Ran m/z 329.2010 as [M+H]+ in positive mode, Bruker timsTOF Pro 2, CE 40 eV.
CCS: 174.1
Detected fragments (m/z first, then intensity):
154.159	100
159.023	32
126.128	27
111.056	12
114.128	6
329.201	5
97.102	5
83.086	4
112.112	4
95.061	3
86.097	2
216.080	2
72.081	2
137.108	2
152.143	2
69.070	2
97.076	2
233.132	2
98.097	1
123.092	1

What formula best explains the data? C15H28N4O2S. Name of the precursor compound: N-[1-(3,5-dimethylpiperidin-1-yl)propan-2-yl]-1,4-dimethyl-1H-pyrazole-5-sulfonamide. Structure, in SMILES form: C(C(C)NS(=O)(=O)c1c(C)cnn1C)N1CC(C)CC(C)C1.
